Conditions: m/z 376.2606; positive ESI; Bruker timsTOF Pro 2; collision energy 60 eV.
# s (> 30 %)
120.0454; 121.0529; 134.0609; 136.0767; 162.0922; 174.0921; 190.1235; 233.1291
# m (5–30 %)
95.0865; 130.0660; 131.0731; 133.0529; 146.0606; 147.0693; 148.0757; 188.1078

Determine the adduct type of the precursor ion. [M+H]+
Which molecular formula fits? C21H33N3O3
Predicted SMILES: c1cccc(N2CCC(NC(=O)N(C)CC3CCCCC3O)CC2)c1OC
